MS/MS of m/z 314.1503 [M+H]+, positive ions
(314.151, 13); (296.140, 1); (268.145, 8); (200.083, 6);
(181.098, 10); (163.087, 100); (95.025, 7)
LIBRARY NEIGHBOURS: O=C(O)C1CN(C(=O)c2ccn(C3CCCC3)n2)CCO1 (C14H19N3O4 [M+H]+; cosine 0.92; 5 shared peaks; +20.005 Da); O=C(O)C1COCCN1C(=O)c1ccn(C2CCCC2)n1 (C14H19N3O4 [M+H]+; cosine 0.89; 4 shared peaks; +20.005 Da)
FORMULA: C17H19N3O3
FRAGMENTS: 268.145 C16H18N3O+, 200.083 C11H10N3O+, 163.087 C9H11N2O+, 95.025 C4H3N2O+
SMILES: O=C(O)Cc1cccc(NC(=O)c2ccn(C3CCCC3)n2)c1
INSTRUMENT: Bruker timsTOF Pro 2
COLLISION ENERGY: 20 eV
CCS: 176.4
